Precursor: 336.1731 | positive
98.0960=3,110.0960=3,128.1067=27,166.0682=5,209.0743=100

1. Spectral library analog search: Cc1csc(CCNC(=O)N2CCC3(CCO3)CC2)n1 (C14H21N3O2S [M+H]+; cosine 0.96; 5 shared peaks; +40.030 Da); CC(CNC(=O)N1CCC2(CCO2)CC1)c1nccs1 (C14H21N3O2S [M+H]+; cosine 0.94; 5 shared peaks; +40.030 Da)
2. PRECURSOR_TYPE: [M+H]+
3. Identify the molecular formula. C17H25N3O2S
4. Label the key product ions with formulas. 209.0743 C10H13N2OS+, 166.0682 C9H12NS+, 128.1067 C7H14NO+
5. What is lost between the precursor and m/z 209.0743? C7H13NO
6. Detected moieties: urea; piperidine; thiazole
7. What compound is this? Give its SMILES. O=C(NCCc1nc2c(s1)CCCC2)N1CCC2(CCO2)CC1
8. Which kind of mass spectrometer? Orbitrap ID-X
9. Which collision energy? 30% (normalized)
